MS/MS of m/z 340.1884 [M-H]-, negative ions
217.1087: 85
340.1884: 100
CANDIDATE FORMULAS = C15H33FNO2PS (+0.9 ppm), C17H23N7O (-2.1 ppm), C14H32FN3OS2 (-4.1 ppm); 16 CHNOPSFCl formulas within 5 ppm
FORMULA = C17H23N7O
SMILES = CC(C)c1n[nH]c(CN2CCN(c3cccc4[nH]c(=O)[nH]c34)CC2)n1
INSTRUMENT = Orbitrap ID-X
COLLISION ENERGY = 20% (normalized)
